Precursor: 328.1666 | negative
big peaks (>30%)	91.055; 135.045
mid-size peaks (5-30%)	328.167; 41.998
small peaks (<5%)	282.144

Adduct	[M-H]-
Neutral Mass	329.1739
Candidate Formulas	C18H23N3O3 (-0.2 ppm), C10H27N5O5S (+1.8 ppm), C14H27F3NO2P (+2.2 ppm); 16 CHNOPSFCl formulas within 5 ppm
Formula	C18H23N3O3
Fragments	135.045 C8H7O2-, 91.055 C7H7-, 41.998 CNO-
Groups	carboxylic acid, amide, benzene ring, pyrazole
Smiles	CCC(NC(=O)Cc1cccc(C(=O)O)c1)c1c(C)nn(C)c1C
Instrument	Orbitrap ID-X
Collision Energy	NCE 30
